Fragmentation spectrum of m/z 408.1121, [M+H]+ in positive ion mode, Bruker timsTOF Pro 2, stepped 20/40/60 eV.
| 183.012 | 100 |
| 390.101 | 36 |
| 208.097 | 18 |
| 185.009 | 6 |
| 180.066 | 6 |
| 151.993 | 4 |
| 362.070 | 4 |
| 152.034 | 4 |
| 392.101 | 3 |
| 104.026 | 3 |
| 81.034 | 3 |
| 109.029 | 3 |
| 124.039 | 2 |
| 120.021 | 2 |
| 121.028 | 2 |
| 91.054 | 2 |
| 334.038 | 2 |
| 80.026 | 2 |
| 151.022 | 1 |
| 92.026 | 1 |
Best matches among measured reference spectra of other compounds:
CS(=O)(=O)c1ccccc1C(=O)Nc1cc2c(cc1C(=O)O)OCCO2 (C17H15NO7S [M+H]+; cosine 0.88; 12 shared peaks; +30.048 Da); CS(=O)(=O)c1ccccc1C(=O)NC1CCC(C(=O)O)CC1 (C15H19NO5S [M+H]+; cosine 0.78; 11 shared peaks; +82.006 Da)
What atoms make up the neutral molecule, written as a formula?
C19H21NO7S
Fragment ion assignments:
390.101 C19H20NO6S+, 208.097 C11H14NO3+, 183.012 C8H7O3S+, 180.066 C9H10NO3+, 151.993 C7H4O2S+
Substructures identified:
carboxylic acid, amide, sulfone, benzene ring
Please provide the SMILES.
CCOc1cc(NC(=O)c2ccccc2S(C)(=O)=O)c(C(=O)O)cc1OCC
Structure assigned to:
4,5-diethoxy-2-(2-methanesulfonylbenzamido)benzoic acid
